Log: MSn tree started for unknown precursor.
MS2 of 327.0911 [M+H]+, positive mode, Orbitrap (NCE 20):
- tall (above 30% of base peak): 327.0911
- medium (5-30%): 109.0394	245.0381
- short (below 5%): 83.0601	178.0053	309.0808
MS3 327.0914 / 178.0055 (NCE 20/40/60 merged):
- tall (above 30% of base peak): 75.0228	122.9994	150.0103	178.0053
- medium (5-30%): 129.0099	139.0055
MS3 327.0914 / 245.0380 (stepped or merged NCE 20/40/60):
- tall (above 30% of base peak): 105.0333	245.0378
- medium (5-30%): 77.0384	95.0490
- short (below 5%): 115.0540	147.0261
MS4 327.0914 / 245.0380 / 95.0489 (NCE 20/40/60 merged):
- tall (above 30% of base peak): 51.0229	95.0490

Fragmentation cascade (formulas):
C16H15N4O2S+, minus C4H6N2 gives C12H9N2O2S+
formula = C16H14N4O2S
smiles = CC(=O)c1sc(NC(=O)c2ccnn2C)nc1-c1ccccc1
